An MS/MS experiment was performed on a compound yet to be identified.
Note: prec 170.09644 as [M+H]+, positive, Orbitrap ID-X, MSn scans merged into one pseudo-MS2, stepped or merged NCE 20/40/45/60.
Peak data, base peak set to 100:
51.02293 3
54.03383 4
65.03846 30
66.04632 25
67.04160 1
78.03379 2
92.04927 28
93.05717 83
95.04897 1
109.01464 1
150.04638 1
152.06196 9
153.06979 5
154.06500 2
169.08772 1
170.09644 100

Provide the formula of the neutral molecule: C12H11N
Structure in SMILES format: c1ccc(Nc2ccccc2)cc1
Library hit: Diphenylamine
